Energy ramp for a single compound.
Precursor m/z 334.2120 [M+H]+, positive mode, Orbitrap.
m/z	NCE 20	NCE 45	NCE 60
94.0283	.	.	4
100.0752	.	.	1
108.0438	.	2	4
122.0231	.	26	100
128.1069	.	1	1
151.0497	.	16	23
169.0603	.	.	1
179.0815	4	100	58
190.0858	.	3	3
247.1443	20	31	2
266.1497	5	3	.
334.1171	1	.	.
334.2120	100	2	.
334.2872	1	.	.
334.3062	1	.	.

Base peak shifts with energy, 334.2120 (C18H28N3O3+) first, then 122.0231 (C6H4NO2+) at the top of the ramp.
FRAGMENTS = 247.1443 C14H19N2O2+, 179.0815 C9H11N2O2+, 151.0497 C7H7N2O2+, 122.0231 C6H4NO2+
FORMULA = C18H27N3O3
SMILES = O=C(NCCCN1CCOCC1)c1ccnc(OC2CCCC2)c1
